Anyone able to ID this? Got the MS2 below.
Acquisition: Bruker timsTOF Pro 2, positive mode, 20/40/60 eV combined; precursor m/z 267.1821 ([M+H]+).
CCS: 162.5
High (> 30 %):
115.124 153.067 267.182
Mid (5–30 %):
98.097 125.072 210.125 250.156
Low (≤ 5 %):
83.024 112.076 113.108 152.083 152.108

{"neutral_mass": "266.1743", "precursor_ion": "C13H23N4O2+", "formula": "C13H22N4O2", "smiles": "Cc1noc(CCCC(=O)N2CC(C)NC(C)C2)n1"}
